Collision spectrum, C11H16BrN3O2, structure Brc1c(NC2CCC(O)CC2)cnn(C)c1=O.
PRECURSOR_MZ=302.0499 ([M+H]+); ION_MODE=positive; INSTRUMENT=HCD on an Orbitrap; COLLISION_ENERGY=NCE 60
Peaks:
DOMINANT (30-100%): m/z 81.0699; 203.9769
INTERMEDIATE (5-30%): m/z 79.0542; 97.0397; 125.0584; 160.9471
MINOR (0-5%): m/z 53.0386; 124.0505; 131.9444; 140.0455; 173.9551; 174.9633
